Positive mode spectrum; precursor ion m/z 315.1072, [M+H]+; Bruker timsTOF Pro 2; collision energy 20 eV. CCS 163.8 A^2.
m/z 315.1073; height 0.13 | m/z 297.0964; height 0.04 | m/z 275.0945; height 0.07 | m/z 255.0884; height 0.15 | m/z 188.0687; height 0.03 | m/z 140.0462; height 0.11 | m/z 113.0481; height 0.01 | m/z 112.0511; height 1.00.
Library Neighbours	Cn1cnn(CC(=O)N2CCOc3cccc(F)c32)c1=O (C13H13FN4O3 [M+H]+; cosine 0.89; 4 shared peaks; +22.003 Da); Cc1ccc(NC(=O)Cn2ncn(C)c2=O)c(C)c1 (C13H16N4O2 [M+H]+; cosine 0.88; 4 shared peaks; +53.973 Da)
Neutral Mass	314.0991
Formula	C13H13F3N4O2
Fragments	297.0964 C13H12F3N4O+; 275.0945 C13H12FN4O2+; 255.0884 C13H11N4O2+; 188.0687 C9H9F3N+; 140.0462 C5H6N3O2+; 112.0511 C4H6N3O+
Neutral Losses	H2O (water) to 297.0964
Groups	amide, benzene ring, trifluoromethyl
Smiles	Cc1cccc(C(F)(F)F)c1NC(=O)Cn1ncn(C)c1=O
Name	2-(4-methyl-5-oxo-4,5-dihydro-1H-1,2,4-triazol-1-yl)-N-[2-methyl-6-(trifluoromethyl)phenyl]acetamide
